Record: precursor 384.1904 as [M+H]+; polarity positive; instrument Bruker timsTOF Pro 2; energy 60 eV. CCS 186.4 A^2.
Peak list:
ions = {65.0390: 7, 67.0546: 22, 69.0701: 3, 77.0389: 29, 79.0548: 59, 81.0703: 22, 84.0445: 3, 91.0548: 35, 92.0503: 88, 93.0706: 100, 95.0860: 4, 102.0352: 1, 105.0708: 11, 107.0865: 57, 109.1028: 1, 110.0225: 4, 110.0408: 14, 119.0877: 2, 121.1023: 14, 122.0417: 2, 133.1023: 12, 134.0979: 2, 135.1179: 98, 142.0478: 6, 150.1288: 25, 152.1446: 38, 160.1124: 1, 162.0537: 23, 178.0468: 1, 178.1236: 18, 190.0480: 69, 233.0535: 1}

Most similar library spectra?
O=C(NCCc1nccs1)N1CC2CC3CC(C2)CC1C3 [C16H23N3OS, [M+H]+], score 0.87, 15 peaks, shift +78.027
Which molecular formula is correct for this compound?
C19H24F3N3O2
Note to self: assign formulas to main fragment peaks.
190.0480 C8H7F3NO+, 152.1446 C10H18N+, 79.0548 C6H7+
Which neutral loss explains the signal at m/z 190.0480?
C11H18N2O
Tentative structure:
O=C(NCc1cccnc1OCC(F)(F)F)N1CC2CC3CC(C2)CC1C3
Compound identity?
N-{[2-(2,2,2-trifluoroethoxy)pyridin-3-yl]methyl}-4-azatricyclo[4.3.1.1,3,8]undecane-4-carboxamide
